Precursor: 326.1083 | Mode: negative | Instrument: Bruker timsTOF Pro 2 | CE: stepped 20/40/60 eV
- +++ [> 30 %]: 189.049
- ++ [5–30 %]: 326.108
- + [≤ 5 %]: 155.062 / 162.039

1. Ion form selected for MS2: [M-H]-
2. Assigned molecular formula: C16H17N5OS
3. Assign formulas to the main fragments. 189.049 C10H9N2S-
4. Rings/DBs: 11
5. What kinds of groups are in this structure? urea; benzene ring; imidazole; thiazole
6. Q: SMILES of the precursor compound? Cc1ccccc1-c1cnc(NC(=O)NCc2nccn2C)s1
7. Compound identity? 1-[(1-methyl-1H-imidazol-2-yl)methyl]-3-[5-(2-methylphenyl)-1,3-thiazol-2-yl]urea
